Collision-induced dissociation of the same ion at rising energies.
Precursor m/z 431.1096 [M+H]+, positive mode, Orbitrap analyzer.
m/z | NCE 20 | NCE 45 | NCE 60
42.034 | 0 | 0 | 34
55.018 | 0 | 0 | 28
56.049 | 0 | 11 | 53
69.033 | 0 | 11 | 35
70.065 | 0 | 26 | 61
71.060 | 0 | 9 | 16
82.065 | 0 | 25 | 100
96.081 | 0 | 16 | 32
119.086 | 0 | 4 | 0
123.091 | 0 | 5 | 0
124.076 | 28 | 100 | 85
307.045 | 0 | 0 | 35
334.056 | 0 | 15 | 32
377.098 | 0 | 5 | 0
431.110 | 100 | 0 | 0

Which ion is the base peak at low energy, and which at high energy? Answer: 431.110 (C21H18ClF2N4O2+) and 82.065 (C5H8N+), respectively.
Question: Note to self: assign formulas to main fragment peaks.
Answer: 334.056 C16H11ClF2N3O+; 124.076 C7H10NO+; 96.081 C6H10N+; 82.065 C5H8N+; 70.065 C4H8N+; 69.033 C4H5O+; 56.049 C3H6N+; 55.018 C3H3O+
Question: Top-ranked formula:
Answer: C21H17ClF2N4O2
Question: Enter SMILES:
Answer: C=CC(=O)N1CCN(c2ncnc3c(F)c(-c4c(O)cccc4F)c(Cl)cc23)CC1
